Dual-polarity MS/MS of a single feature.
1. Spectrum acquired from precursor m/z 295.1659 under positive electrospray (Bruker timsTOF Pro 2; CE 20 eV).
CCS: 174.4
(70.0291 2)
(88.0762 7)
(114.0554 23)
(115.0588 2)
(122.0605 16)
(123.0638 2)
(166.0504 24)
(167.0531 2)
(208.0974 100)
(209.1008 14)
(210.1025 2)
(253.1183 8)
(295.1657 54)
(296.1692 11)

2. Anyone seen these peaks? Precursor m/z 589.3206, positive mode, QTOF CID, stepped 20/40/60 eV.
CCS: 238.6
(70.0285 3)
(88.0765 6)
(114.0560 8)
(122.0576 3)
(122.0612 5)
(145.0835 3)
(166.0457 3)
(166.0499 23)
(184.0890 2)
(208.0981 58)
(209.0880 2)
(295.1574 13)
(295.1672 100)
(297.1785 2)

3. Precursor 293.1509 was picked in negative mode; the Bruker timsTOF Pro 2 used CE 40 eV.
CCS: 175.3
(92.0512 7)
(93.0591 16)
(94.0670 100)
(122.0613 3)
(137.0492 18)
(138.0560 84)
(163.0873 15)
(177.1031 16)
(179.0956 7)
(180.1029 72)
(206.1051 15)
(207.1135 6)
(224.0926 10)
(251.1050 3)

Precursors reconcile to 294.1586 from 295.1659 as [M+H]+; 294.1567 from 589.3206 as [2M+H]+; 294.1582 from 293.1509 as [M-H]-.
Question: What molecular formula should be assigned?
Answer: C15H22N2O4
Question: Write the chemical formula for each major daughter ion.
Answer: from the [2M+H]+ precursor, 295.1672 C15H23N2O4+, 208.0981 C11H14NO3+, 166.0499 C8H8NO3+, 114.0560 C5H8NO2+, 88.0765 C4H10NO+
Question: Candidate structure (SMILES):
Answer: Cc1[nH]c(C(=O)N2CCOCC2)c(C)c1C(=O)OC(C)C
